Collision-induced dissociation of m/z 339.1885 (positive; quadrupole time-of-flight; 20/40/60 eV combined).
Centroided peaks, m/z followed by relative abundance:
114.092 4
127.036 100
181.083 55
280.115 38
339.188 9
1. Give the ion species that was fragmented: [M+H]+
2. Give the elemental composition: C18H24F2N2O2
3. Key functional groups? amide; benzene ring; aryl fluoride
4. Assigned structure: C(=O)(NCCC(=O)NC(C)C)C1(c2ccc(F)cc2F)CCCC1
5. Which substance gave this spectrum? 3-{[1-(2,4-difluorophenyl)cyclopentyl]formamido}-N-(propan-2-yl)propanamide
